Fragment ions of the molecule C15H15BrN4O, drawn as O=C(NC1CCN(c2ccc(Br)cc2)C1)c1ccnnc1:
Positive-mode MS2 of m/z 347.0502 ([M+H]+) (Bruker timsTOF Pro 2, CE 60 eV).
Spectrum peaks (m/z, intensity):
224.008 (16, C10H11BrN+), 221.992 (12, C10H9BrN+), 183.976 (30, C7H7BrN+), 182.957 (19), 181.960 (58, C7H5BrN+), 168.965 (8, C7H6Br+), 154.949 (100, C6H4Br+), 144.081 (60, C10H10N+), 143.073 (38, C10H9N+), 130.066 (32, C9H8N+), 117.060 (35), 116.062 (8, C9H8+), 109.040 (9, C5H5N2O+), 105.057 (17, C7H7N+), 104.050 (33, C7H6N+), 77.039 (10, C6H5+)
Collision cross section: 178.7
